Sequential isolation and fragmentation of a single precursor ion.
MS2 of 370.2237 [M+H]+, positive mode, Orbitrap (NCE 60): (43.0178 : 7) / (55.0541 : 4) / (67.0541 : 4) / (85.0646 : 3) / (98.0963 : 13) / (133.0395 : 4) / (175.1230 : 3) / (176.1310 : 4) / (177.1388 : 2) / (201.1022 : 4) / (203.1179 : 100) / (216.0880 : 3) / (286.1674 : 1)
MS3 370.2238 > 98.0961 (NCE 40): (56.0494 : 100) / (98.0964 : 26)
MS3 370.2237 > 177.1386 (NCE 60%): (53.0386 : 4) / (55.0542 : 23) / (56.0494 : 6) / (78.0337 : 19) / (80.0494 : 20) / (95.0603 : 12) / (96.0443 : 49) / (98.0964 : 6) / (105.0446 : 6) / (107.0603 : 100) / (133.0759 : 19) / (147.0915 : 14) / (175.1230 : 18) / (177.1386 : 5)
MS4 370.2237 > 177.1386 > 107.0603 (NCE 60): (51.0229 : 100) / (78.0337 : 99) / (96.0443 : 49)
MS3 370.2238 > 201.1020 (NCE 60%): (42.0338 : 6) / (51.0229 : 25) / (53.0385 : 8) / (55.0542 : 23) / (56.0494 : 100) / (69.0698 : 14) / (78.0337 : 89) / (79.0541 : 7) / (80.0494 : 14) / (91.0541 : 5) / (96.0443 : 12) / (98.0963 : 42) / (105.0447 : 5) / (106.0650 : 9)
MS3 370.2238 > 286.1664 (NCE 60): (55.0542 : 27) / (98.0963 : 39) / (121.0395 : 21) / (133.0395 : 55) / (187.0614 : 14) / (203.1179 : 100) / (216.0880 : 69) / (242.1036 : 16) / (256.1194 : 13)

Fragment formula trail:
C20H28N5O2+ -(C14H16N4O2)-> C6H12N+
C20H28N5O2+ -(C9H11N3O2)-> C11H17N2+ -(C5H10)-> C6H7N2+
C20H28N5O2+ -(C8H15N3O)-> C12H13N2O+
C20H28N5O2+ -(C5H8O)-> C15H20N5O+
- Formula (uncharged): C20H27N5O2
- Enter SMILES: CC1CCN(c2ccc(C(=O)Nc3cnn(CC4CCCO4)c3)cn2)CC1
